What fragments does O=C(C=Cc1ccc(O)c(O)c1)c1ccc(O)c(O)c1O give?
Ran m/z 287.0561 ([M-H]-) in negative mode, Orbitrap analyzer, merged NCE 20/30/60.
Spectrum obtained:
major (over 30%): 135.0448 [C8H7O2-] / 151.0032 [C7H3O4-] / 287.0544 [C15H11O6-]
moderate (5 to 30%): 107.0134 [C6H3O2-] / 123.0082 [C6H3O3-] / 134.0369 [C8H6O2-] / 169.0139 / 269.0442 [C15H9O5-]
minor (up to 5%): 95.0139 [C5H3O2-]
